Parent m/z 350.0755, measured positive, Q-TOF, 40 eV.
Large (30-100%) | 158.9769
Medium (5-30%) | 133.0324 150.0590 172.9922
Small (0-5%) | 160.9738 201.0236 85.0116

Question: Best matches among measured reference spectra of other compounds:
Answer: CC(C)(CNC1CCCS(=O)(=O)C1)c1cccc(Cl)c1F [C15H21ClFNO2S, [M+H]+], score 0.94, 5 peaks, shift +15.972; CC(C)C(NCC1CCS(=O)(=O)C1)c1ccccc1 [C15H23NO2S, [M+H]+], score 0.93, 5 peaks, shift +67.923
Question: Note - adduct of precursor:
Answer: [M+H]+
Question: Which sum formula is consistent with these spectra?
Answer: C15H21Cl2NO2S
Question: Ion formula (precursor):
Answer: C15H22Cl2NO2S+
Question: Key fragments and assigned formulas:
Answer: 172.9922 C8H7Cl2+; 150.0590 C5H12NO2S+; 133.0324 C5H9O2S+
Question: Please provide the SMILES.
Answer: CC(C)(CNC1CCCS(=O)(=O)C1)c1ccc(Cl)c(Cl)c1
